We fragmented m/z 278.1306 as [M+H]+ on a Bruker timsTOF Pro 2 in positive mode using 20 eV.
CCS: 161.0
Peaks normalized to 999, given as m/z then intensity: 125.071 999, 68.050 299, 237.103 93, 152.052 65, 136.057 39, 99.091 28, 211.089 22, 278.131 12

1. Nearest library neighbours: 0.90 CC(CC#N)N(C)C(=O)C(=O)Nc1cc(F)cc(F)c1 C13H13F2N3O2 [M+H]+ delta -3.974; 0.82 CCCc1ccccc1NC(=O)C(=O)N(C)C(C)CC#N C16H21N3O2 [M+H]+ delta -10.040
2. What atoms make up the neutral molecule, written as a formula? C14H16FN3O2
3. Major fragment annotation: 237.103 C12H14FN2O2+, 125.071 C6H9N2O+, 68.050 C4H6N+
4. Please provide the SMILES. Cc1cccc(NC(=O)C(=O)N(C)C(C)CC#N)c1F
